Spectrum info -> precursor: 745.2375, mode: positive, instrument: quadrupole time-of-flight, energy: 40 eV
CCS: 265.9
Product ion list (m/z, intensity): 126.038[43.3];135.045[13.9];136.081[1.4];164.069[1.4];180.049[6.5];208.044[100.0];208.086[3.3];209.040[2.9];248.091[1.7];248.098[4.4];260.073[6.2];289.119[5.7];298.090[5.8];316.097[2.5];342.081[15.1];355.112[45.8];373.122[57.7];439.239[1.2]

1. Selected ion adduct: [2M+H]+
2. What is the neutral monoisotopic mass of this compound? 372.1144
3. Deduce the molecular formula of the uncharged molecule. C19H20N2O4S
4. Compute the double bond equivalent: 11
5. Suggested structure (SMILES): s1cccc1C1C(C(=O)N(C)Cc2ccc(C(=O)O)cc2)CC(=O)N1C
6. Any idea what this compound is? 4-({N-methyl-1-[1-methyl-5-oxo-2-(thiophen-2-yl)pyrrolidin-3-yl]formamido}methyl)benzoic acid
